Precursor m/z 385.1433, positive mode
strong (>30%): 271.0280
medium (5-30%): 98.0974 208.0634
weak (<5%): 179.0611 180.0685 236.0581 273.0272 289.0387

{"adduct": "[M+H]+", "neutral_mass": "384.1353", "formula": "C20H21ClN4O2", "rdbe": "12", "groups": "amide, primary amine, benzene ring, piperidine, furan, pyrazole, aryl chloride", "smiles": "NC1CCN(C(=O)c2cc(-c3ccco3)n(-c3ccc(Cl)cc3)n2)C(C)C1", "instrument": "Bruker timsTOF Pro 2", "collision_energy": "40 eV", "ccs": "196.7"}
